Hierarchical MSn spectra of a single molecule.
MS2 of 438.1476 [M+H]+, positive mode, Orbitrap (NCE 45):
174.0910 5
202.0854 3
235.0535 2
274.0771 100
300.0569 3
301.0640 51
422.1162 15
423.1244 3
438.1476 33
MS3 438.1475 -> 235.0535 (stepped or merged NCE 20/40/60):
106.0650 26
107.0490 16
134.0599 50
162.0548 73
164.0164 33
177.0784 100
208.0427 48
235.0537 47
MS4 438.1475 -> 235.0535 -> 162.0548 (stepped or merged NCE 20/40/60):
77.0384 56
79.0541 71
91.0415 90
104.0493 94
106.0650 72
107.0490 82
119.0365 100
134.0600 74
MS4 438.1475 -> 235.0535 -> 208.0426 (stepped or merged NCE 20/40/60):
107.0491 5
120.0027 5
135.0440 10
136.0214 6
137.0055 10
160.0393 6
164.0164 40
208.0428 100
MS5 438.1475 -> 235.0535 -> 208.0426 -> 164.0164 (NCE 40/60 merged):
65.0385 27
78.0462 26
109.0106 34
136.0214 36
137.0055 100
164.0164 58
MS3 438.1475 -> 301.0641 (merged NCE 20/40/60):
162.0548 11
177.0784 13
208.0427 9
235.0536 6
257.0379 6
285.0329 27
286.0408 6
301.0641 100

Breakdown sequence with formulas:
C23H24N3O4S+ -(C8H11NO)-> C15H13N2O3S+
1. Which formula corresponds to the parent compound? C23H23N3O4S
2. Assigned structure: CCOc1ccccc1NC(=O)Cc1csc2nc(-c3ccc(OC)c(OC)c3)cn12
3. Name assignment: 2-[6-(3,4-DIMETHOXYPHENYL)IMIDAZO[2,1-B][1,3]THIAZOL-3-YL]-N-(2-ETHOXYPHENYL)ACETAMIDE
